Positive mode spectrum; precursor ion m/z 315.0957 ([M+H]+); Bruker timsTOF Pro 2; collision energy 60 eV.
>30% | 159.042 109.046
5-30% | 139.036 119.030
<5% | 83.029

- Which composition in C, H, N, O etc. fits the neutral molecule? C14H13F3N2O3
- What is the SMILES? CN(Cc1cccc(C(F)(F)F)c1)Cc1nc(C(=O)O)co1
